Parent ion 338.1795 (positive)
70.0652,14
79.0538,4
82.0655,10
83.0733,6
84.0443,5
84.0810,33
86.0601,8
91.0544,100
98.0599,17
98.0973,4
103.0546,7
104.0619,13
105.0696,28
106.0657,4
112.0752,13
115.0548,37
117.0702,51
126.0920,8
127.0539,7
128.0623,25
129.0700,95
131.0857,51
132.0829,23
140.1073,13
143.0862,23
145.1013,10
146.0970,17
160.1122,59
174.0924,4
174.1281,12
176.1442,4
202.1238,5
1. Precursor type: [M+H]+
2. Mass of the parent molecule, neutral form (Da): 337.1712
3. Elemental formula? C18H27NO3S
4. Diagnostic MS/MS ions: 91.0544 = benzyl/tropylium
5. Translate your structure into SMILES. CC(C)S(=O)(=O)C(C)C(=O)N1CCCC(c2ccccc2)CC1
6. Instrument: Bruker timsTOF Pro 2
7. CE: 60 eV
8. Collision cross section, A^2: 178.2
